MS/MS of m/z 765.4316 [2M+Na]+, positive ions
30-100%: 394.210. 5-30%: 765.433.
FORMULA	C21H29N3O3
PRECURSOR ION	C42H58N6NaO6+
INSTRUMENT	Bruker timsTOF Pro 2
COLLISION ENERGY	20 eV
CCS	284.5
